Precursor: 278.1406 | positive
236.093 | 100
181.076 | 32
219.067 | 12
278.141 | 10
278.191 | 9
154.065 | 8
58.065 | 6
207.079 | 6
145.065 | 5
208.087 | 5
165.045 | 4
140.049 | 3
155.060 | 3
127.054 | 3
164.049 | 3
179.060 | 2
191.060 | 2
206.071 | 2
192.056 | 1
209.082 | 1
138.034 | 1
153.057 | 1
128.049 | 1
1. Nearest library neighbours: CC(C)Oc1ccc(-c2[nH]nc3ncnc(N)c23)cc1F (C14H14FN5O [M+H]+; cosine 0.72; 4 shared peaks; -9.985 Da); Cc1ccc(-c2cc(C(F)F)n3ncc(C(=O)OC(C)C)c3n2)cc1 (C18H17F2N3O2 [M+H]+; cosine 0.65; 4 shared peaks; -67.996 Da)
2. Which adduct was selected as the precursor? [M+H]+
3. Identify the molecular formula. C16H15N5
4. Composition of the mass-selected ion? C16H16N5+
5. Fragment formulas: 236.093 C13H10N5+, 219.067 C13H7N4+
6. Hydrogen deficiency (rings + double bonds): 12
7. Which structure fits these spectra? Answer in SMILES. CC(C)n1nc(C#Cc2ccccc2)c2c(N)ncnc21
8. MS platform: Orbitrap ID-X, MSn scans merged into one pseudo-MS2
9. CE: NCE 20/40/45/60 merged
